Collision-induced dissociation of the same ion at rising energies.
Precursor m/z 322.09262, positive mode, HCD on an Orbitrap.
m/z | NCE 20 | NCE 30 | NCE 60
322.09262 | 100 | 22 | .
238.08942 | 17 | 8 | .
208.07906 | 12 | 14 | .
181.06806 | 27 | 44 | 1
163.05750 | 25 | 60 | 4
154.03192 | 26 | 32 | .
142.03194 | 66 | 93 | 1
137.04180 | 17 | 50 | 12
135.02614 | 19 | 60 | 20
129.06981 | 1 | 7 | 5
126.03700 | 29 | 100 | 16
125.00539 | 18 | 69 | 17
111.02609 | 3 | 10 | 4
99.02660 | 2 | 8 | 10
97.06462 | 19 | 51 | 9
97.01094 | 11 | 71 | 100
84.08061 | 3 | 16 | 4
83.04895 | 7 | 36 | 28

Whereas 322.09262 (C16H20NO2S2+) is the most intense fragment under gentle conditions, 97.01094 (C5H5S+) prevails under harsh ones.
1. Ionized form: [M+H]+
2. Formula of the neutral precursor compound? C16H19NO2S2
3. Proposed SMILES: O=C(Cc1cccs1)NCC1(c2cccs2)CCOCC1
